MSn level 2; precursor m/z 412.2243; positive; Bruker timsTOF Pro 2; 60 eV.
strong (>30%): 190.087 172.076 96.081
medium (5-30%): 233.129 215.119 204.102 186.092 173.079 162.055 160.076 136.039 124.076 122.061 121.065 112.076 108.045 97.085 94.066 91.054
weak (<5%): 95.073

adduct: [M+H]+
formula: C23H29N3O4
fragments: 233.129 C13H17N2O2+, 204.102 C12H14NO2+, 190.087 C11H12NO2+, 172.076 C11H10NO+, 124.076 C7H10NO+, 122.061 C7H8NO+, 121.065 C8H9O+, 96.081 C6H10N+
smiles: COc1cccc(CN(C)C(=O)CN2CCC(C(=O)Nc3ccccc3O)CC2)c1
